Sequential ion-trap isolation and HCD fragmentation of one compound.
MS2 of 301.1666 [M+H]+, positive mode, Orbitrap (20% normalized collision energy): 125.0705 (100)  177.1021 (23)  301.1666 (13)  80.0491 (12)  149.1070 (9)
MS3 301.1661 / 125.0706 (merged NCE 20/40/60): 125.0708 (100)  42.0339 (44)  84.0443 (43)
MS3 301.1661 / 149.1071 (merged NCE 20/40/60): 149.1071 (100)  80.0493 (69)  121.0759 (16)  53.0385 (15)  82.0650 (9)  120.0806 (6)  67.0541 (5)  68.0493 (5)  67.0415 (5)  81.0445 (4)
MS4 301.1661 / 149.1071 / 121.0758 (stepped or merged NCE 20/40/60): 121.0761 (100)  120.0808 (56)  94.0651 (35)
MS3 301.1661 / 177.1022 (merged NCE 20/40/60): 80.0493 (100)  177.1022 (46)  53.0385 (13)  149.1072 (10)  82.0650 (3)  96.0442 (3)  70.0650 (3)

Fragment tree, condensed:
C16H21N4O2+, minus C10H12N2O gives C6H9N2O+
C16H21N4O2+, minus C7H8N2O2 gives C9H13N2+, minus C2H4 gives C7H9N2+
C16H21N4O2+, minus C6H8N2O gives C10H13N2O+
Q: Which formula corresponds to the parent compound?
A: C16H20N4O2
Q: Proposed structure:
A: Cc1cc(OC2CCN(C(=O)Cn3cccc3)C2)nc(C)n1
